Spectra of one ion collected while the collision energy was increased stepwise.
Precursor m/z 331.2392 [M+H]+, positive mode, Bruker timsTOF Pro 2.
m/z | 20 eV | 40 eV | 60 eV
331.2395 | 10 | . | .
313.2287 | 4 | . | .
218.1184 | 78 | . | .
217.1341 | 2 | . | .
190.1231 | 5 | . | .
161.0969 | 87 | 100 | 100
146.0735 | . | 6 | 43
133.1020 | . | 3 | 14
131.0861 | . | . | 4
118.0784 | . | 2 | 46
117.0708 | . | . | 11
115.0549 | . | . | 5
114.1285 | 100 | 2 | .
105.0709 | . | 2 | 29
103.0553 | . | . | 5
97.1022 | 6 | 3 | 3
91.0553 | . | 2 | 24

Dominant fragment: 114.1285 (C7H16N+) at low energy, 161.0969 (C11H13O+) at high energy.
- Main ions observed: 218.1184 C13H16NO2+; 161.0969 C11H13O+; 146.0735 C10H10O+; 133.1020 C10H13+; 118.0784 C9H10+; 117.0708 C9H9+; 114.1285 C7H16N+
- What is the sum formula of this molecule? C20H30N2O2
- Structure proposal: CC1CCC(NC(=O)CNC(=O)c2ccc(C(C)(C)C)cc2)CC1
